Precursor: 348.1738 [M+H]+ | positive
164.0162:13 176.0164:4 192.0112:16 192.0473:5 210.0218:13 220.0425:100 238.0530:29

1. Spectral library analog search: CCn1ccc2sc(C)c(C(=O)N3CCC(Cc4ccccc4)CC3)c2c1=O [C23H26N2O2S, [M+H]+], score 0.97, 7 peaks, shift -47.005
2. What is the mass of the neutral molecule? 347.1667
3. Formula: C18H25N3O2S
4. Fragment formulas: 220.0425 C11H10NO2S+; 192.0473 C10H10NOS+; 192.0112 C9H6NO2S+; 176.0164 C9H6NOS+; 164.0162 C8H6NOS+
5. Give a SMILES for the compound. c1cn(CC)c(=O)c2c(C(=O)N3CCN(C(C)C)CC3)c(C)sc12
6. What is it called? 5-ETHYL-2-METHYL-3-[4-(PROPAN-2-YL)PIPERAZINE-1-CARBONYL]-4H,5H-THIENO[3,2-C]PYRIDIN-4-ONE
7. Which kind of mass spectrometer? Orbitrap ID-X
8. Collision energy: 60% (normalized)
